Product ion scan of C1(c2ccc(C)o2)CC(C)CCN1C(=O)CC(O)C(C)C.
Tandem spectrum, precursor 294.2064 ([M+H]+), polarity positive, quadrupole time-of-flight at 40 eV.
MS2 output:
m/z 163.112 0.98 = C11H15O+; 145.102 0.39 = C11H13+; 121.065 0.23 = C8H9O+; 119.086 0.15 = C9H11+; 117.070 0.14 = C9H9+; 105.071 0.20 = C8H9+; 98.097 0.83 = C6H12N+; 95.049 1.00 = C6H7O+; 93.070 0.19 = C7H9+; 81.070 0.24 = C6H9+; 79.055 0.14 = C6H7+.
